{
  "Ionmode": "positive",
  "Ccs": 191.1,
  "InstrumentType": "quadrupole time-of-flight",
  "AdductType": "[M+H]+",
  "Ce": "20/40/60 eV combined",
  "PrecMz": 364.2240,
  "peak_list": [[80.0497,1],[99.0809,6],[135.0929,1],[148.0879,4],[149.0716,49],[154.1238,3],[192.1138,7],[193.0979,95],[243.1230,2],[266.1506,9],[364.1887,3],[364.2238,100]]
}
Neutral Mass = 363.2158
Precursor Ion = C19H30N3O4+
Fragments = 266.1506 C13H20N3O3+; 193.0979 C10H13N2O2+; 149.0716 C8H9N2O+
Formula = C19H29N3O4
Rdbe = 7
Groups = amide, pyrazole
Smiles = CC1Cc2c(C(=O)N(CC3CCOCC3)C3COC3)nn(C)c2C(C)O1
